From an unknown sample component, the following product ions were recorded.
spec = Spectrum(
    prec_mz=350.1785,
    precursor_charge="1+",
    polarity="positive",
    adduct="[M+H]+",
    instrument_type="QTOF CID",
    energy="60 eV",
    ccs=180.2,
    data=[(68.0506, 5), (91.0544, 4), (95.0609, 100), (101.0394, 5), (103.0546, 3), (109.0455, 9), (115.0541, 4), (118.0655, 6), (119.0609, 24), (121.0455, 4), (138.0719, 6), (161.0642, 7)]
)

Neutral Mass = 349.1703
Precursor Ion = C20H21FN5+
Fragments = 119.0609 C7H7N2+, 109.0455 C7H6F+, 95.0609 C5H7N2+
Diagnostic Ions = 109.0455 = fluorobenzyl; 91.0544 = benzyl/tropylium
Formula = C20H20FN5
Rdbe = 13
Groups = secondary amine; benzene ring; imidazole; pyrazole; aryl fluoride
Smiles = Cc1n[nH]cc1CNC(Cn1cnc2ccccc21)c1ccc(F)cc1
